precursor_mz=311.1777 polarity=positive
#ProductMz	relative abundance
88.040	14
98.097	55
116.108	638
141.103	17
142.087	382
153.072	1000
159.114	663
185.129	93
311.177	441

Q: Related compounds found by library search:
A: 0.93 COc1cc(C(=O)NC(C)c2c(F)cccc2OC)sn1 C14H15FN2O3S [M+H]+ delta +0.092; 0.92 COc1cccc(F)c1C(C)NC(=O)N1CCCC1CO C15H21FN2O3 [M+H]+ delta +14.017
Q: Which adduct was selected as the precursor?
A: [M+H]+
Q: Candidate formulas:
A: C16H23FN2O3 (+3.7 ppm), C14H31O3PS (-8.8 ppm), C15H31ClO2S (-9.4 ppm); 27 CHNOPSFCl formulas within 10 ppm
Q: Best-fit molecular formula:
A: C16H23FN2O3
Q: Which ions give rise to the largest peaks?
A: 185.129 C9H17N2O2+, 159.114 C7H15N2O2+, 153.072 C9H10FO+, 142.087 C7H12NO2+, 116.108 C6H14NO+
Q: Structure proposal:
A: COc1cccc(F)c1C(C)NC(=O)N1CCCC(CO)C1
Q: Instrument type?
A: Bruker timsTOF Pro 2
Q: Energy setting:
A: 20 eV
Q: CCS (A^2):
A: 169.4
